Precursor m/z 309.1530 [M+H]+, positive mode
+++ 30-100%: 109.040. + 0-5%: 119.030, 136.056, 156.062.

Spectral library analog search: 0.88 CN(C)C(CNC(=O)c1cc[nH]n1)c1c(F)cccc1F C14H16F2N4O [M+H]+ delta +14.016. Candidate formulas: C15H18F2N4O (+2.8 ppm), C13H24O8 (-4.5 ppm), C10H18F6N4 (+7.0 ppm); 27 CHNOPSFCl formulas within 10 ppm. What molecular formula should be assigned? C15H18F2N4O. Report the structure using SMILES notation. Cc1cc(C(=O)NCC(c2c(F)cccc2F)N(C)C)[nH]n1. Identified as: N-[2-(2,6-difluorophenyl)-2-(dimethylamino)ethyl]-3-methyl-1H-pyrazole-5-carboxamide. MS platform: Bruker timsTOF Pro 2. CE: 60 eV. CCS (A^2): 167.3.
